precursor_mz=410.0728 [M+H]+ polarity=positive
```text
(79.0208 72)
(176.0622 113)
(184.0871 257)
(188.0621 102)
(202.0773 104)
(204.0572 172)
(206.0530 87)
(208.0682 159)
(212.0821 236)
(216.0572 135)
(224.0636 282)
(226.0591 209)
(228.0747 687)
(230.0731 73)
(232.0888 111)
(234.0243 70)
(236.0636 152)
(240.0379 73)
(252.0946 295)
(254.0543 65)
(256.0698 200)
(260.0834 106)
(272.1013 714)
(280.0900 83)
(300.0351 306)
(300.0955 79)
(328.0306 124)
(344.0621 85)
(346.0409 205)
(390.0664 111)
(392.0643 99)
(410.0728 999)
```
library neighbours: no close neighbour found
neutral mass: 409.0651
formula: C14H15F3N3O6P
class: Benzodiazines
smiles: c12cc(N3CCOCC3)c(C(F)(F)F)cc1[nH]c(=O)c(=O)n2CP(=O)(O)O
name: Fanapanel
instrument: Orbitrap ID-X
collision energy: stepped or merged NCE 20/45/60
